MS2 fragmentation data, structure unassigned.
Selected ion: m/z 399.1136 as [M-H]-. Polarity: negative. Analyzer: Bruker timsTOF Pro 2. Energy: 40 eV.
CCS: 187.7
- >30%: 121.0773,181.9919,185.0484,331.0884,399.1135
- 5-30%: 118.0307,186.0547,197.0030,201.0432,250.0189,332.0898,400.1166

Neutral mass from [M-H]-: 399.1136 + 1.0073 = 400.1209 Da.
Taking C19H20N4O4S from the 175 candidates at 10 ppm (+0.9 ppm error, RDBE 12).
Sub-formulas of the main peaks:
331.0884 C15H15N4O3S-, loss of C4H4O
250.0189 C11H8NO4S-, loss of C8H11N3
197.0030 C7H5N2O3S-, loss of C12H14N2O
181.9919 C7H4NO3S-, loss of C12H15N3O
121.0773 C7H9N2-, loss of C12H10N2O4S
118.0307 C7H4NO-, loss of C12H15N3O3S
The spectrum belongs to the C19H20N4O4S compound O=C(Nc1ccc(S(=O)(=O)N2CCC(c3ncc[nH]3)CC2)cc1)c1ccco1.
